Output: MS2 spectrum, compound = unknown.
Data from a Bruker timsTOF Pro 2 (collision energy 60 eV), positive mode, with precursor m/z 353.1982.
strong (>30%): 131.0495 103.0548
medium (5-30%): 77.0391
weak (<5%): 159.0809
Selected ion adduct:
[M+H]+
Elemental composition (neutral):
C20H24N4O2
Structure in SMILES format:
NC(=O)c1c[nH]nc1C1CCCN(C(=O)c2ccc(C3CCC3)cc2)C1
Which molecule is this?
3-[1-(4-cyclobutylbenzoyl)piperidin-3-yl]-1H-pyrazole-4-carboxamide
